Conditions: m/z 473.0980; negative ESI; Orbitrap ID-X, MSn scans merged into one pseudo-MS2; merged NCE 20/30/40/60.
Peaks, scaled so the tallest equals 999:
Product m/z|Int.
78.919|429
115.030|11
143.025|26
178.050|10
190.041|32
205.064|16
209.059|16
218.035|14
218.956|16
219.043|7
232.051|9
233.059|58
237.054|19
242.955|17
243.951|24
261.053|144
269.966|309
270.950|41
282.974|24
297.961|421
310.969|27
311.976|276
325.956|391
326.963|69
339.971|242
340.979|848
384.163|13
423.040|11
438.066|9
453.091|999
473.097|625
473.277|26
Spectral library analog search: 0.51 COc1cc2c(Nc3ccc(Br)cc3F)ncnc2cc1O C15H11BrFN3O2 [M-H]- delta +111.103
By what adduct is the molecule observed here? [M-H]-
What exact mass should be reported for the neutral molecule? 474.1067
What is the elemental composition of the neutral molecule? C22H24BrFN4O2
Ion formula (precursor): C22H23BrFN4O2-
Neutral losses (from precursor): FH (hydrogen fluoride) to 453.091
Which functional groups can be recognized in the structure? methoxy, tertiary amine, aniline nitrogen, benzene ring, piperidine, pyrimidine, aryl fluoride
Please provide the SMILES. COc1cc2c(Nc3ccc(Br)cc3F)ncnc2cc1OCC1CCN(C)CC1
State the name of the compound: Vandetanib
